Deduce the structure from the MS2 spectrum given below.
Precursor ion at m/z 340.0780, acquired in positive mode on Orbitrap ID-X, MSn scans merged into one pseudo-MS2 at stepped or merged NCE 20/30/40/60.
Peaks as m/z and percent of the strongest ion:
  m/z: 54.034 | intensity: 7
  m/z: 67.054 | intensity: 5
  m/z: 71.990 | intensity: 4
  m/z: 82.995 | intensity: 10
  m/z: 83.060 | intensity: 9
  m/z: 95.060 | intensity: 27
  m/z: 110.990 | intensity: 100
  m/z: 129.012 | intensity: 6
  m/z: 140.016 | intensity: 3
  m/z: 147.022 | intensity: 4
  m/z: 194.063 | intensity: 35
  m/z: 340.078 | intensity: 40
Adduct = [M+H]+
Fragments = 194.063 C10H12NOS+, 110.990 C5H3OS+, 82.995 C4H3S+
Formula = C14H17N3O3S2
Rdbe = 8
Smiles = Cn1ccnc1S(=O)(=O)C1CCN(C(=O)c2ccsc2)CC1
